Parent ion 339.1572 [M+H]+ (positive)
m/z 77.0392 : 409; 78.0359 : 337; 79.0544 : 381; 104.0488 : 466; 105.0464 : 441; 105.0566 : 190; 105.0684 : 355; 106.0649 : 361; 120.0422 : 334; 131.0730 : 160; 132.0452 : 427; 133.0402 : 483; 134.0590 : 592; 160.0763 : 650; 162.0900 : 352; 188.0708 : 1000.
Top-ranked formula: C17H18N6O2
Write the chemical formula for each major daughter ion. 188.0708 C11H10NO2+; 160.0763 C10H10NO+; 134.0590 C8H8NO+; 132.0452 C8H6NO+; 106.0649 C7H8N+; 104.0488 C7H6N+; 79.0544 C6H7+; 77.0392 C6H5+
Rings/DBs: 12
Structural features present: amide, benzene ring, pyridine
What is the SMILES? c1cc(NC(=O)CN(C)C(=O)c2cnc3c(c2)nnn3C)ccc1C
Which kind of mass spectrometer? Bruker timsTOF Pro 2
CE: 60 eV
Collision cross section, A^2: 257.0
